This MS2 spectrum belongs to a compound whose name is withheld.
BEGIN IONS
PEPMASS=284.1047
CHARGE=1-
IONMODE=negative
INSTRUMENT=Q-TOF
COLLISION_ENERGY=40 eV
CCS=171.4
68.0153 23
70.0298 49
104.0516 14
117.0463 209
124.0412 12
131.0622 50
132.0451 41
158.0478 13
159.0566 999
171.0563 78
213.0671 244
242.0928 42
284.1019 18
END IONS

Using [M-H]-, the arithmetic 284.1047 + 1.0073 gives 285.1120 Da for M.
Got 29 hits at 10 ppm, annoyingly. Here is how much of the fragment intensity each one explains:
C8H15N9OS -0.2 ppm, 100%
C15H15N3O3 +2.2 ppm, 100%
C13H20NO4P -3.6 ppm, 100%
C9H16N7O2P +5.8 ppm, 100%
C8H12FN9O2 +7.6 ppm, 100%
Coverage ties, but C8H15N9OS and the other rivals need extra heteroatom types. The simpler C15H15N3O3 is right (+2.2 ppm; RDBE 10).
Formulas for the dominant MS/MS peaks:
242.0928 C13H12N3O2-, loss of C2H2O
213.0671 C12H9N2O2-, loss of C3H5NO
171.0563 C10H7N2O-, loss of C5H7NO2
159.0566 C9H7N2O-, loss of C6H7NO2
132.0451 C8H6NO-, loss of C7H8N2O2
131.0622 C8H7N2-, loss of C7H7NO3
70.0298 C3H4NO-, loss of C12H10N2O2
Q: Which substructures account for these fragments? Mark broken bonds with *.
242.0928 *CC(CN*)C(=O)Nc1cccc(-c2ncco2)c1
159.0566 *Nc1cccc(-c2ncco2)c1
70.0298 *c1ncco1
ID: O=C1CCC(C(=O)Nc2cccc(-c3ncco3)c2)CN1  FORMULA: C15H15N3O3
